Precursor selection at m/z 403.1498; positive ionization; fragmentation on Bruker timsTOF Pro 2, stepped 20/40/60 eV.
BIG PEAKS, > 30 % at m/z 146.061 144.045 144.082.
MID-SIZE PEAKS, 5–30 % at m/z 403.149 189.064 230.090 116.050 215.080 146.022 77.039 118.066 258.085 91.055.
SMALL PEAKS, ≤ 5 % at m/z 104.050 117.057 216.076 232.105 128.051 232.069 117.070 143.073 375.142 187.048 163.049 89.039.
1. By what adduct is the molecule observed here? [M+H]+
2. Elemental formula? C19H17F3N6O
3. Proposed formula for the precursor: C19H18F3N6O+
4. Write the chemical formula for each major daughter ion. 230.090 C10H11F3N3+; 215.080 C10H10F3N2+; 189.064 C8H8F3N2+
5. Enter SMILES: O=C(c1cn(-c2ccccc2)nn1)N1CCN(c2ccc(C(F)(F)F)cn2)CC1
